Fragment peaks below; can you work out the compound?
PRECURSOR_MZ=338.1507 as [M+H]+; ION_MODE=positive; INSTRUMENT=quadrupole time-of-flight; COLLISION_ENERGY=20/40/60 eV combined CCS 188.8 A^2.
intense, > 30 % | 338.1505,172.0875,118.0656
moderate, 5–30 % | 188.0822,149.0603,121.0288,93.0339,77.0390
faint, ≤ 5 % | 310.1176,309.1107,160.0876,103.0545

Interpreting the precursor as [M+H]+ gives M = 338.1507 - 1.0073, i.e. 337.1434 Da.
At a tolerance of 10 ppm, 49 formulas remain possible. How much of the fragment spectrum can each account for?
C19H19N3O3 +2.3 ppm, 99%
C14H20ClN7O +4.9 ppm, 100%
C13H20N7O2P +5.4 ppm, 100%
Rather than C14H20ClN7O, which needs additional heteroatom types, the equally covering C19H19N3O3 is selected (+2.3 ppm, RDBE 12).
Here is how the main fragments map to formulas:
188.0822 C10H10N3O+, loss of C9H10O2
172.0875 C10H10N3+, loss of C9H10O3
149.0603 C9H9O2+, loss of C10H11N3O
121.0288 C7H5O2+, loss of C12H15N3O
103.0545 C8H7+, loss of C11H13N3O3
93.0339 C6H5O+, loss of C13H15N3O2
77.0390 C6H5+, loss of C13H15N3O3; phenyl
Substructure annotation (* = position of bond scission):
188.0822 *OCc1nnc(-c2ccccc2)n1C
172.0875 *Cc1nnc(-c2ccccc2)n1C
149.0603 *C(=O)c1ccc(OCC)cc1
93.0339 *Oc1ccc(*)cc1
Output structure CCOc1ccc(C(=O)OCc2nnc(-c3ccccc3)n2C)cc1, formula C19H19N3O3.
